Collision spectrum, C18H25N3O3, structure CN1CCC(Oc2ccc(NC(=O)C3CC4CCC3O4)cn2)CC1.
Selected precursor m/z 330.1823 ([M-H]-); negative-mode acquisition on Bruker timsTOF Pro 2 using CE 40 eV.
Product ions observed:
108.033 6.6
135.020 95.0
232.085 100.0
330.183 9.5
Collision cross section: 193.3
